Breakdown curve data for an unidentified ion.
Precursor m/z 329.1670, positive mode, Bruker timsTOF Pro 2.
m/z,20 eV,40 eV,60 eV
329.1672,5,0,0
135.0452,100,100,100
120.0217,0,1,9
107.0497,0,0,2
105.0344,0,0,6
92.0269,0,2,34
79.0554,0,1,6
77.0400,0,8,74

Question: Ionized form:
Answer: [M+H]+
Question: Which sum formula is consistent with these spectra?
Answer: C19H21FN2O2
Question: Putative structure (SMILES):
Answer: COc1ccccc1C(=O)N1CCN(c2cccc(F)c2)CC1C
